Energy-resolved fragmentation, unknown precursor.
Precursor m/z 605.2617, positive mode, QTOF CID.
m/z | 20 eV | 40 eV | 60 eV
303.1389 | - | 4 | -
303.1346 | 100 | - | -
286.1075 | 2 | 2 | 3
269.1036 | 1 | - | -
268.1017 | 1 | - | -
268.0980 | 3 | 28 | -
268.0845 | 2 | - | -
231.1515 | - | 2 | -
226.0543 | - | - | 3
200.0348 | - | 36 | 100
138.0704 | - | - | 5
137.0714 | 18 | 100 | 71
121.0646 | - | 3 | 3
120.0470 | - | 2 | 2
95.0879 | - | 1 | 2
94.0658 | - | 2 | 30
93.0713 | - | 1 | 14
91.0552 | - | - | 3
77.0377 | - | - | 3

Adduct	[2M+H]+
Fragments	303.1346 C16H19N2O4+; 268.0980 C16H14NO3+; 137.0714 C7H9N2O+; 94.0658 C6H8N+; 93.0713 C7H9+
Formula	C16H18N2O4
Smiles	c1c(NC(=O)C2(C(=O)O)CC3(CCC3)C2)cccc1C(N)=O
Name	2-[(3-carbamoylphenyl)carbamoyl]spiro[3.3]heptane-2-carboxylic acid
